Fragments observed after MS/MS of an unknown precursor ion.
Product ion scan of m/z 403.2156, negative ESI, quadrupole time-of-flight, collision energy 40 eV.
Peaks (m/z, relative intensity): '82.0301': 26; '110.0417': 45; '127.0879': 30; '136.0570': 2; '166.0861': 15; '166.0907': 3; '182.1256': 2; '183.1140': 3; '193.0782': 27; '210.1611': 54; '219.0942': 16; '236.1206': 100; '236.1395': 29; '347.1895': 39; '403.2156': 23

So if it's [M-H]-, the molecule itself is 403.2156 + 1.0073 = 404.2229 Da.
The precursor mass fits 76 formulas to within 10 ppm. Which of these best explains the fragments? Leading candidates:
C14H29FN10OS -0.4 ppm, 100%
C21H29FN4O3 +1.3 ppm, 99%
C16H30ClFN8O +3.4 ppm, 95%
C15H30FN8O2P +3.8 ppm, 100%
Parsimony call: C21H29FN4O3 (+1.3 ppm, RDBE 9) beats C14H29FN10OS, which covers the fragments equally but needs more heteroatom kinds.
Major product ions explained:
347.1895 C18H24FN4O2-, loss of C3H4O
236.1206 C12H15FN3O-, loss of C9H13NO2
210.1611 C11H20N3O-, loss of C10H8FNO2
127.0879 C6H11N2O-, loss of C15H17FN2O2
110.0417 C6H5FN-, loss of C15H23N3O3
Substructures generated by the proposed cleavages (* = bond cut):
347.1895 *N1CCCCC1C(=O)N1CCN(CC(=O)Nc2ccc(F)cc2)CC1
236.1206 *N1CCN(CC(=O)Nc2ccc(F)cc2)CC1
210.1611 *CN1CCN(C(=O)C2CCCCN2*)CC1
110.0417 *Nc1ccc(F)cc1
These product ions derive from c1(NC(=O)CN2CCN(C(=O)C3CCCCN3C(=O)CC)CC2)ccc(F)cc1, molecular formula C21H29FN4O3.
